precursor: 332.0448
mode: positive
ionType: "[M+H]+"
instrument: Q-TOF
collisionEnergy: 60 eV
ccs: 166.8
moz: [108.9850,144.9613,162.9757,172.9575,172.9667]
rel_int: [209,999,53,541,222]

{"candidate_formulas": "C14H15Cl2NO4 (-0.9 ppm), C11H14ClF3NO3P (+7.0 ppm), C9H11ClN7O3P (+7.8 ppm); 87 CHNOPSFCl formulas within 10 ppm", "formula": "C14H15Cl2NO4", "fragments": "172.9575 C7H3Cl2O+; 144.9613 C6H3Cl2+; 108.9850 C6H2Cl+", "smiles": "O=C(O)CN(C(=O)c1cccc(Cl)c1Cl)C1CCOCC1"}
